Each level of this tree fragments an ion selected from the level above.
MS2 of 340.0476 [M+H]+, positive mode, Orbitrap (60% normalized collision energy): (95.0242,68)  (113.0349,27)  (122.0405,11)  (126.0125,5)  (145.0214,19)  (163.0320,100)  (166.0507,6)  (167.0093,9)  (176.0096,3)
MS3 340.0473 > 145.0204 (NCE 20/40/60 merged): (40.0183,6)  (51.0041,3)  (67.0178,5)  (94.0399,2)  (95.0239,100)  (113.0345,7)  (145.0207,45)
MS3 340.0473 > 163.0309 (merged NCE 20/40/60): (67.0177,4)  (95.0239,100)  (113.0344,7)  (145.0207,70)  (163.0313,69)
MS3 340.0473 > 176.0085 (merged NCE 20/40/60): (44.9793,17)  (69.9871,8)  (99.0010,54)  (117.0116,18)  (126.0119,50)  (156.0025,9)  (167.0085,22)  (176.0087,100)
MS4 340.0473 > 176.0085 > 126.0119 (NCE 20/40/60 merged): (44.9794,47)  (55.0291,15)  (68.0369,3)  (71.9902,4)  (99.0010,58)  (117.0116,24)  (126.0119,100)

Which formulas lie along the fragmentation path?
C13H9F3N5OS+ -(C8H6FN3S)-> C5H3F2N2O+
1. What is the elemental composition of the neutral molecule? C13H8F3N5OS
2. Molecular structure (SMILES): O=C(Nc1nc(-c2ccc(F)cc2)ns1)c1ccn(C(F)F)n1
